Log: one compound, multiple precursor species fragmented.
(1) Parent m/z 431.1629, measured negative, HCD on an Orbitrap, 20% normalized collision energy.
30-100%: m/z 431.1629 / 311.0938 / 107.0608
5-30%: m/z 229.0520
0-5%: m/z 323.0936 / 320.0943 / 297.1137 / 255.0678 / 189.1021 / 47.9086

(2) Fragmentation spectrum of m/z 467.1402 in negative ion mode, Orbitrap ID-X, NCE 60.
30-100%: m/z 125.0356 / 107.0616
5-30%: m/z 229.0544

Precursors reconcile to 432.1702 from 431.1629 as [M-H]-, 432.1708 from 467.1402 as [M+Cl]-.
1. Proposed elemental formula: C23H21FN6O2
2. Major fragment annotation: from the [M-H]- precursor, 107.0608 C6H7N2-
3. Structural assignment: Cc1cccc(NC(=O)C2CCCN(c3ncnc4onc(-c5ccc(F)cc5)c34)C2)n1
4. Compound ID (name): 1-[3-(4-fluorophenyl)-[1,2]oxazolo[5,4-d]pyrimidin-4-yl]-N-(6-methylpyridin-2-yl)piperidine-3-carboxamide
